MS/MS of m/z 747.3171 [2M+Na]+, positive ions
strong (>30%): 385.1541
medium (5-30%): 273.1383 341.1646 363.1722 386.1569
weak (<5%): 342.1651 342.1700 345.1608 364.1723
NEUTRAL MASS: 362.1642
FORMULA: C19H23FN2O4
SMILES: Cc1ccc(CNC(=O)C2CCN(C(=O)C3(C(=O)O)CC3)CC2)cc1F
INSTRUMENT: Bruker timsTOF Pro 2
COLLISION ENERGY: 20/40/60 eV combined
CCS: 265.0
